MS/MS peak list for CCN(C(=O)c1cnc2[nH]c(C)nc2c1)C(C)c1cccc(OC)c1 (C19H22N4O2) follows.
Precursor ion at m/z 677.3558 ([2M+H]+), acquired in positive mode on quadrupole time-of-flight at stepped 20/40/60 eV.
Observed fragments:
162.066; 9 (C8H8N3O+) / 178.124; 4 (C11H16NO+) / 205.108; 16 (C10H13N4O+) / 339.182; 100 (C19H23N4O2+)
CCS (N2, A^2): 257.6
